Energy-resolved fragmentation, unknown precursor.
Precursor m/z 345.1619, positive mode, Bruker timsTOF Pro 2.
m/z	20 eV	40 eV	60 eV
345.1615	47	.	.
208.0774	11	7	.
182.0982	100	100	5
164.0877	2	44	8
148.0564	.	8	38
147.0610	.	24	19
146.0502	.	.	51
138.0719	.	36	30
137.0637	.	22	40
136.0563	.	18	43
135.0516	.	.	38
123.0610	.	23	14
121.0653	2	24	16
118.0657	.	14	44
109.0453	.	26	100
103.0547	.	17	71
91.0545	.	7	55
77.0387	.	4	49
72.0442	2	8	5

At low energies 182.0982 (C10H13FNO+) dominates the spectrum; 109.0453 (C7H6F+) does so at high energies.
Q: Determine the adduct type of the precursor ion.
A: [M+H]+
Q: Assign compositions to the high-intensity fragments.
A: 208.0774 C11H11FNO2+, 182.0982 C10H13FNO+, 164.0877 C10H11FN+, 148.0564 C9H7FN+, 147.0610 C10H8F+, 138.0719 C8H9FN+, 137.0637 C8H8FN+, 136.0563 C8H7FN+
Q: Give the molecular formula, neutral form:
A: C19H21FN2O3
Q: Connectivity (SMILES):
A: O=C(NCCc1cccc(O)c1)N1CCOC(c2cccc(F)c2)C1
